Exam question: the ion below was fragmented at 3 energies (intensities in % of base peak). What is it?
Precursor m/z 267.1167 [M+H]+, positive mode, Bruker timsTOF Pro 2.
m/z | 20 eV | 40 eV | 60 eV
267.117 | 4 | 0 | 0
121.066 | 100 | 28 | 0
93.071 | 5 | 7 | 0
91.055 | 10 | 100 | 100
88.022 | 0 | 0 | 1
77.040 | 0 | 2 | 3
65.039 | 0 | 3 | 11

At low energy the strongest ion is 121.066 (C8H9O+), but at high energy 91.055 (C7H7+) outgrows it.
Formula	C13H18N2O2S
Smiles	COc1ccccc1CN(C)C(=O)C1CSCN1
